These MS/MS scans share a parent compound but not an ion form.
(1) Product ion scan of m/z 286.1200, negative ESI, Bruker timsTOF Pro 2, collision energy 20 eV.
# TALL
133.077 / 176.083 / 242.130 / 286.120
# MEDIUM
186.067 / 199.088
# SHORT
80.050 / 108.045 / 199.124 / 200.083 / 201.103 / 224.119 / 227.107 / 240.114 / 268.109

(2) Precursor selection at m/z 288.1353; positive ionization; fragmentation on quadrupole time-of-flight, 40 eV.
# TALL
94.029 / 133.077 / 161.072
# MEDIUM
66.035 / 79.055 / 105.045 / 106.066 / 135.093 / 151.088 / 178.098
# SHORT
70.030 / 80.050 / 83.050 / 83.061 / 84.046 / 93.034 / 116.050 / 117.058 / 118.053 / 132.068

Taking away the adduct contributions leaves 287.1273 from 286.1200 as [M-H]-, 287.1280 from 288.1353 as [M+H]+.
1. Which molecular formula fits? C15H17N3O3
2. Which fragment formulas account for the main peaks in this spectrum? from the [M-H]- precursor, 242.130 C14H16N3O-, 199.088 C12H11N2O-, 186.067 C10H8N3O-, 176.083 C9H10N3O-, 133.077 C8H9N2-
3. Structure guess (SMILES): Cc1nc(C2CC2)ncc1C(=O)NC1CC2(C(=O)O)CC12
